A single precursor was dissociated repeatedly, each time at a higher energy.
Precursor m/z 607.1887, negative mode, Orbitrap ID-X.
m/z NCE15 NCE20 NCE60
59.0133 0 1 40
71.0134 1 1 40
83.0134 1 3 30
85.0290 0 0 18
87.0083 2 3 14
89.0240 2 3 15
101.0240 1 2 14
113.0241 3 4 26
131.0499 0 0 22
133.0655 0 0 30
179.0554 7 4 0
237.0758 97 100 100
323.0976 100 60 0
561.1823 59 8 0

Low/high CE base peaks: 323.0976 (C12H19O10-) / 237.0758 (C12H13O5-).
Q: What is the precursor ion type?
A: [M+HCOO]-
Q: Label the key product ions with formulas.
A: 561.1823 C24H33O15-, 323.0976 C12H19O10-, 237.0758 C12H13O5-, 133.0655 C9H9O-, 131.0499 C9H7O-, 113.0241 C5H5O3-, 101.0240 C4H5O3-, 89.0240 C3H5O3-
Q: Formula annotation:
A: C24H34O15
Q: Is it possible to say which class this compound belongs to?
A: Phenylpropanoids and polyketides > Cinnamic acids and derivatives
Q: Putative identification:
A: Glomeratose A
Q: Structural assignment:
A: COc1cc(C=CC(=O)OC2C(O)C(CO)OC2(CO)OC2OC(CO)C(O)C(O)C2O)cc(OC)c1OC
